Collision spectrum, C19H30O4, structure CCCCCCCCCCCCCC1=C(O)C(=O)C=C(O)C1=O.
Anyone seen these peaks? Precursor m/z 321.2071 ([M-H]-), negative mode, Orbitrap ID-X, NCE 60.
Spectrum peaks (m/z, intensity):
(124.016 100) C6H4O3-
(152.011 85) C7H4O4-
(321.207 61) C19H29O4-
(96.022 57) C5H4O2-
(293.212 40) C18H29O3-
(166.027 24) C8H6O4-
(123.009 23) C6H3O3-
(165.019 14) C8H5O4-
(111.009 9) C5H3O3-
(223.206 7) C15H27O-
(95.014 7) C5H3O2-
(153.020 5) C7H5O4-
(41.003 5) C2HO-
